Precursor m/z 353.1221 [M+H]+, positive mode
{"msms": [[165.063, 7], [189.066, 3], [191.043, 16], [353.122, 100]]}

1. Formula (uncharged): C16H15F3N4O2
2. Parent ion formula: C16H16F3N4O2+
3. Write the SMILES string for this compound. Cc1nn(CC(F)(F)F)cc1C(=O)Nc1ccc2c(c1)C(=O)NCC2
4. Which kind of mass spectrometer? Orbitrap ID-X
5. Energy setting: NCE 20%
